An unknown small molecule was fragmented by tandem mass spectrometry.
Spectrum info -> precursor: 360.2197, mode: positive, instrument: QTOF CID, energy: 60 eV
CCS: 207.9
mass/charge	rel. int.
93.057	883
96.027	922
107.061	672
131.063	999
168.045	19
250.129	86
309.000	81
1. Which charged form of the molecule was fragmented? [M+H]+
2. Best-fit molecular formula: C19H26FN5O
3. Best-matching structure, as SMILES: CCN1C(=O)CCC(CNC(C)c2cncc(F)c2)C1c1cnn(C)c1
